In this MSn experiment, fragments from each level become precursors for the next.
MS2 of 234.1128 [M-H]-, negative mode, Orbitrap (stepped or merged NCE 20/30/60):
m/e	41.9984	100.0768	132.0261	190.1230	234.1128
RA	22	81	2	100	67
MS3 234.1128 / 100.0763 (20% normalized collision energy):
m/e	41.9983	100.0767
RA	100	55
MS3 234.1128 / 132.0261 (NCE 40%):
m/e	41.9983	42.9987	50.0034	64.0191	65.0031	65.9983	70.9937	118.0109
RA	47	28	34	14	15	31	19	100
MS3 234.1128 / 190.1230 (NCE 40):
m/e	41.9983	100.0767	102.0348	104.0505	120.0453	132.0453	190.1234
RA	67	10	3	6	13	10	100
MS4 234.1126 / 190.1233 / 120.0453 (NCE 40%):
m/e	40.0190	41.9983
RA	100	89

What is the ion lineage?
C13H16NO3-, minus C8H6O2 gives C5H10NO-
C13H16NO3-, minus CO2 gives C12H16NO-, minus C5H10 gives C7H6NO-
What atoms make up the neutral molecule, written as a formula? C13H17NO3. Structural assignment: CC(C)(C)C(=O)NCc1ccc(C(=O)O)cc1. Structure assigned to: 4-[(2,2-DIMETHYLPROPANAMIDO)METHYL]BENZOIC ACID.
